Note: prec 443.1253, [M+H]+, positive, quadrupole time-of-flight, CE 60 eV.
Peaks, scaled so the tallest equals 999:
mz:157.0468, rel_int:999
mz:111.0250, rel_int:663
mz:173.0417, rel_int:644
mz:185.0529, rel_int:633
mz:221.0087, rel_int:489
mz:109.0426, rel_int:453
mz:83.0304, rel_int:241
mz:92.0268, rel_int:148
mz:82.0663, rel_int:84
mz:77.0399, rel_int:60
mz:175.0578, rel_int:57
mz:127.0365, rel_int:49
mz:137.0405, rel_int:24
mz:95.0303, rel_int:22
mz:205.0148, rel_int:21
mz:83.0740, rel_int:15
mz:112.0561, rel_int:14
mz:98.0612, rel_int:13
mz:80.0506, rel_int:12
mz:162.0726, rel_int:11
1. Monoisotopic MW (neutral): 442.1174
2. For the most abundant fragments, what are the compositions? 83.0304 C2H5F2O+, 82.0663 C5H8N+
3. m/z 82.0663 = C5H8N+
4. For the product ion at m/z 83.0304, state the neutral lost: C18H17FN2O3S
5. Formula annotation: C20H21F3N2O4S
6. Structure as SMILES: O=C(Nc1ccc(F)cc1)C1CCN(S(=O)(=O)c2ccc(OCC(F)F)cc2)CC1
7. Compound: 1-[4-(2,2-difluoroethoxy)benzenesulfonyl]-N-(4-fluorophenyl)piperidine-4-carboxamide
